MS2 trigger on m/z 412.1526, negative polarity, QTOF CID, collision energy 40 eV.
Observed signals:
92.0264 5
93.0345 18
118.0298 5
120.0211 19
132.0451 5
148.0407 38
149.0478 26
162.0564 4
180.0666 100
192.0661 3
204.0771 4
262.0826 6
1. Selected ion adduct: [M+HCOO]-
2. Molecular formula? C20H21N3O4
3. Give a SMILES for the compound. Cc1ccccc1Cc1noc(COc2ccc(C(=O)NCCO)cc2)n1
